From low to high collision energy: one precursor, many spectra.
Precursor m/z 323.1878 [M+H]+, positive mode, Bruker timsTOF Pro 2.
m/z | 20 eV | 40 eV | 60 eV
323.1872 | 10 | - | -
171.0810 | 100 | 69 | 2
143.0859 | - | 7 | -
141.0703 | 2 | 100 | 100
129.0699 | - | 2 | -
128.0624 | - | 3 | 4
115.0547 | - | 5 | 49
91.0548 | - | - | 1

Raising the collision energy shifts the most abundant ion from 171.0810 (C12H11O+) to 141.0703 (C11H9+).
formula	C19H22N4O
smiles	COc1ccc2ccccc2c1CN1CCCC(c2nnc[nH]2)C1
